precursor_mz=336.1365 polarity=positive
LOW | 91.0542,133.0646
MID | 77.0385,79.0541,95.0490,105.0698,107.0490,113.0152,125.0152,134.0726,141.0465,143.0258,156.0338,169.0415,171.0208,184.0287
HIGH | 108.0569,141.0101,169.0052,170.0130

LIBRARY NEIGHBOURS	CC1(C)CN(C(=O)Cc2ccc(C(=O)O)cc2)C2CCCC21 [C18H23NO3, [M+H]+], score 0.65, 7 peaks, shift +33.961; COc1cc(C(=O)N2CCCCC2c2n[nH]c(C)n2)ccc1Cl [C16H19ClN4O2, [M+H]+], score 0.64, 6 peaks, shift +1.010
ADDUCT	[M+H]+
CANDIDATE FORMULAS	C18H22ClNO3 (+1.2 ppm), C14H20F3N3OS (+3.9 ppm), C16H18F5NO (-4.9 ppm); 29 CHNOPSFCl formulas within 5 ppm
FORMULA	C18H22ClNO3
FRAGMENTS	170.0130 C8H7ClO2+; 169.0052 C8H6ClO2+; 141.0101 C7H6ClO+
SMILES	CCOc1c(CNCC(O)c2ccccc2)cc(Cl)cc1OC
NAME	2-[(5-chloro-2-ethoxy-3-methoxybenzyl)amino]-1-phenylethanol
INSTRUMENT	Orbitrap ID-X
COLLISION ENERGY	60% (normalized)
